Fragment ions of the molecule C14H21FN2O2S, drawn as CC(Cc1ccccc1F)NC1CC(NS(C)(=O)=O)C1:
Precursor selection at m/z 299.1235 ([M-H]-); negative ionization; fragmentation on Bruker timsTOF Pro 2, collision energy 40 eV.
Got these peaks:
+++ over 30% at m/z 120.013 [C3H6NO2S-]	93.997 [CH4NO2S-]	109.046 [C7H6F-]	78.986 [CH3O2S-].
++ 5 to 30% at m/z 104.989 [C2H3NO2S-]	146.028 [C5H8NO2S-]	78.973 [HNO2S-]	77.978 [CH2O2S-].
+ up to 5% at m/z 77.982.
